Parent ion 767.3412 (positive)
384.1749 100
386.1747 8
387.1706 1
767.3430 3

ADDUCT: [2M+H]+
NEUTRAL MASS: 383.1667
FORMULA: C21H25N3O2S
INSTRUMENT: Bruker timsTOF Pro 2
COLLISION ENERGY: 20 eV
CCS: 275.4
